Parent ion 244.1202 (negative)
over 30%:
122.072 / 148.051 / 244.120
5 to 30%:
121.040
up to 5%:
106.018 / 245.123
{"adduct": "[M-H]-", "candidate_formulas": "C12H15N5O (-0.7 ppm), C12H23NS2 (+1.2 ppm), C10H20N3O2P (-7.5 ppm), C11H20ClN3O (-8.2 ppm); 7 CHNOPSFCl formulas within 10 ppm", "formula": "C12H15N5O", "fragments": "148.051 C7H6N3O-, 122.072 C6H8N3-, 121.040 C6H5N2O-", "smiles": "Cn1ccc(CC(=O)Nc2cc(C3CC3)n[nH]2)n1", "instrument": "Bruker timsTOF Pro 2", "collision_energy": "20 eV", "ccs": "165.6"}
